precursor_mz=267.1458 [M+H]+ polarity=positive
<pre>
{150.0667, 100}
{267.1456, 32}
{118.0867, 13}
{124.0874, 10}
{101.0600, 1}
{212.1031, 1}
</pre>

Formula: C12H18N4O3
Smiles: O1CCC(CO)(NC(=O)Nc2cnc(CC)nc2)C1
Instrument: Bruker timsTOF Pro 2
Collision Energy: 20 eV
